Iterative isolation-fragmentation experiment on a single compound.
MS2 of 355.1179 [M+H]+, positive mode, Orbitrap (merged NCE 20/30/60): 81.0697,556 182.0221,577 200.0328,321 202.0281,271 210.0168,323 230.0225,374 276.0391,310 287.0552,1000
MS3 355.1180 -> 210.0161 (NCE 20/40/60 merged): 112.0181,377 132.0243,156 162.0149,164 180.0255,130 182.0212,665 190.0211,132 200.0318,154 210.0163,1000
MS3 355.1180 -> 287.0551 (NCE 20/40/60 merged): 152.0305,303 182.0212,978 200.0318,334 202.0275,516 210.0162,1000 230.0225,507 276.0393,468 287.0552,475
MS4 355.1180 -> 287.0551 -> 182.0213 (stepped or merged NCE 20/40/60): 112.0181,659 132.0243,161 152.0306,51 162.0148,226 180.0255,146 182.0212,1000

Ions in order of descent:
C16H15F4N4O+ -(C5H8)-> C11H7F4N4O+
FORMULA	C16H14F4N4O
SMILES	C(=O)(c1nnn(-c2ccc(F)cc2)c1C(F)(F)F)N1CC=C(C)CC1
